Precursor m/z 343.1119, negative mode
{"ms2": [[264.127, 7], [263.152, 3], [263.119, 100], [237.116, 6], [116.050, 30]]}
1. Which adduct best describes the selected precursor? [M-H]-
2. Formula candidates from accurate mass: C18H20N2O3S (-0.8 ppm), C9H22FN6O3PS (-1.2 ppm), C12H26Cl2N4OS (-3.7 ppm); 40 CHNOPSFCl formulas within 5 ppm
3. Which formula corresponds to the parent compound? C18H20N2O3S
4. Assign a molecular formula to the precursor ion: C18H19N2O3S-
5. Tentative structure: CCc1ccc(NC(=O)c2ccc3c(c2)CCN3S(C)(=O)=O)cc1
6. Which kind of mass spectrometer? Orbitrap ID-X
7. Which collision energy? 60% (normalized)
